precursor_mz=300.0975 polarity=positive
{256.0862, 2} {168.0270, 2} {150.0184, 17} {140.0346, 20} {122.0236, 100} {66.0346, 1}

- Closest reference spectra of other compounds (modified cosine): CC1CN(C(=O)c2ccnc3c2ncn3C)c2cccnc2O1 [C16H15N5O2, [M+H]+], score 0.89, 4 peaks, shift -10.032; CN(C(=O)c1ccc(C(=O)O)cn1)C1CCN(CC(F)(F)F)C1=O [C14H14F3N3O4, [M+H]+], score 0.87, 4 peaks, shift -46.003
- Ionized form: [M+H]+
- How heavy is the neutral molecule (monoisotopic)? 299.0906
- From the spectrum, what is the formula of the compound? C15H13N3O4
- Peak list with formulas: 150.0184 C7H4NO3+; 122.0236 C6H4NO2+
- Sum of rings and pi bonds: 11
- What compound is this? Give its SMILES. NC(=O)C(NC(=O)c1ccnc(C(=O)O)c1)c1ccccc1
- MS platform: Bruker timsTOF Pro 2
- CE: 40 eV
- Collision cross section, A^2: 169.7
